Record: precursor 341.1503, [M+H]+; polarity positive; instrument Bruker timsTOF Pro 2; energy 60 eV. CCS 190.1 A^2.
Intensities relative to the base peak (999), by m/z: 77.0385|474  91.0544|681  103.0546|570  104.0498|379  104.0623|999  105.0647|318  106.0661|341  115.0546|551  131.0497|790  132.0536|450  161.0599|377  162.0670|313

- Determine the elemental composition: C19H20N2O4
- Structure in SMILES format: C=CCc1ccc(OCC(=O)Nc2cccc(C(N)=O)c2)c(OC)c1
